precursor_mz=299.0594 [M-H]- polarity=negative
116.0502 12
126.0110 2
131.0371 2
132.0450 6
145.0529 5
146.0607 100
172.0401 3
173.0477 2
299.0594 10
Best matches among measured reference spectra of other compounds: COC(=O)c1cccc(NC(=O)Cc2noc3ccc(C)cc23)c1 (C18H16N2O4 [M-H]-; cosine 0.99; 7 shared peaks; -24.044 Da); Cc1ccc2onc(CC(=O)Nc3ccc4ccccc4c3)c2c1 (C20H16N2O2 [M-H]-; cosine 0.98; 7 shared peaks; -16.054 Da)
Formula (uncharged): C16H13ClN2O2
MS2 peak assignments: 172.0401 C10H6NO2-; 146.0607 C9H8NO-; 132.0450 C8H6NO-; 116.0502 C8H6N-
Inferred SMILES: Cc1cccc2c(CC(=O)Nc3ccc(Cl)cc3)noc12
Instrument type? Orbitrap ID-X
Energy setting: NCE 45
